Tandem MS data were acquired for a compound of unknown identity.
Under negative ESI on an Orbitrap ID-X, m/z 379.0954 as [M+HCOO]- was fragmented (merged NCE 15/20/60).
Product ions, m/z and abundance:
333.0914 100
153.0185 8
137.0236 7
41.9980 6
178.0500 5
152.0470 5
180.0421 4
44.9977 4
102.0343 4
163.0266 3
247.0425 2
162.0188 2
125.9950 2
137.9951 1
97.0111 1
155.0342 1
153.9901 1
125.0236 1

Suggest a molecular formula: C16H18N2O4S. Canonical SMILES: COc1cc(C(=O)NN=Cc2ccsc2C)cc(OC)c1OC. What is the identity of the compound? 3,4,5-trimethoxy-N'-[(2-methyl-3-thienyl)methylene]benzohydrazide.
